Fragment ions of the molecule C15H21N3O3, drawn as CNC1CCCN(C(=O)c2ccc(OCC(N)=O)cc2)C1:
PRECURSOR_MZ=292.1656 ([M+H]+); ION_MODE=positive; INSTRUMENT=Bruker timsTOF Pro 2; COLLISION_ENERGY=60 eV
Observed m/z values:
{"mzs": [121.029, 93.035, 120.046], "intensities": [100, 26, 4], "ann": ["C7H5O2+", "C6H5O+", "C7H6NO+"]}
